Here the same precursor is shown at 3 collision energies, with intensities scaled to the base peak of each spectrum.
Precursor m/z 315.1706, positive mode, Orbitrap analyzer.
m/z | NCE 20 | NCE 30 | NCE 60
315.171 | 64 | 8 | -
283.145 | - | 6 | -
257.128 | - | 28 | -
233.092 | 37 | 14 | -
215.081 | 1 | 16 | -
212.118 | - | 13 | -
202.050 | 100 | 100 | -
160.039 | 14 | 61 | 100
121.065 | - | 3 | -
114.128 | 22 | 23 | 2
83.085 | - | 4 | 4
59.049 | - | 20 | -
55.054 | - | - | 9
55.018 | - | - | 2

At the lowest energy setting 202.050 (C11H8NO3+) is the base peak; at the highest, 160.039 (C9H6NO2+) is.
adduct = [M+H]+
fragments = 257.128 C15H17N2O2+, 233.092 C12H13N2O3+, 215.081 C12H11N2O2+, 202.050 C11H8NO3+, 160.039 C9H6NO2+, 114.128 C7H16N+, 59.049 C3H7O+
formula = C18H22N2O3
smiles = CN(C(=O)CCN1C(=O)c2ccccc2C1=O)C1CCCCC1
